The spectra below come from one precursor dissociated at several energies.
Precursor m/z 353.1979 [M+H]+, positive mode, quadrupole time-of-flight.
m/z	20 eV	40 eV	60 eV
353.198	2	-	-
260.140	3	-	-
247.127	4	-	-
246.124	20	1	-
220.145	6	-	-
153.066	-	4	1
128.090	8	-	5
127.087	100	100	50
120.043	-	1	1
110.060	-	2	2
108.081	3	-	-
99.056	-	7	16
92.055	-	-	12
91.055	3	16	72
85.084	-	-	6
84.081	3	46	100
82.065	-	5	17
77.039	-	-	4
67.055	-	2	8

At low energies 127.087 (C6H11N2O+) dominates the spectrum; 84.081 (C5H10N+) does so at high energies.
FRAGMENTS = 246.124 C13H16N3O2+, 127.087 C6H11N2O+, 99.056 C4H7N2O+, 91.055 C7H7+, 84.081 C5H10N+, 82.065 C5H8N+
FORMULA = C20H24N4O2
SMILES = O=C(NCc1ccccc1)NC1CCN(C(=O)Nc2ccccc2)CC1
